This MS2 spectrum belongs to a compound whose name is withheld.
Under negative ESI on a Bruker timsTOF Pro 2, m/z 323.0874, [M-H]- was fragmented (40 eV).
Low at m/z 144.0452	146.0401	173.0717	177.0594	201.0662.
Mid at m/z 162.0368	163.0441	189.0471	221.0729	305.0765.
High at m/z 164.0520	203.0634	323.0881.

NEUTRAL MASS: 324.0944
PRECURSOR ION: C15H16FN2O3S-
FRAGMENTS: 203.0634 C11H8FN2O-; 164.0520 C9H7FNO-; 162.0368 C9H5FNO-
FORMULA: C15H17FN2O3S
GROUPS: amide, lactam, alcohol, thioether, benzene ring, aryl fluoride
SMILES: O=C1CCc2cc(C(=O)NCC3(O)CCSC3)c(F)cc2N1
